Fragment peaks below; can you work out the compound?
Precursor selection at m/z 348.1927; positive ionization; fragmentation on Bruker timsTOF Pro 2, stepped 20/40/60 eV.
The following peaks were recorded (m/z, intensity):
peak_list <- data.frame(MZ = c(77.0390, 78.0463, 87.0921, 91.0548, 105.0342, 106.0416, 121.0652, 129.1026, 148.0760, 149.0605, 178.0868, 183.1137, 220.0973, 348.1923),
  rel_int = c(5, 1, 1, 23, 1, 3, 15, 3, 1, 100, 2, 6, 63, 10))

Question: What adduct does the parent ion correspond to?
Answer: [M+H]+
Question: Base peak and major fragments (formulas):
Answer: 220.0973 C12H14NO3+, 183.1137 C9H15N2O2+, 149.0605 C9H9O2+, 121.0652 C8H9O+, 91.0548 C7H7+
Question: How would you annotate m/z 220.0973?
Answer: C12H14NO3+
Question: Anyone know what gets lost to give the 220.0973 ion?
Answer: C6H12N2O
Question: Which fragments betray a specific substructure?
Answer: 77.0390 = phenyl
Question: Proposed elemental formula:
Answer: C18H25N3O4
Question: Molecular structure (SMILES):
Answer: COc1cc(C(=O)NCCC(=O)N2CCN(C(C)=O)CC2)ccc1C
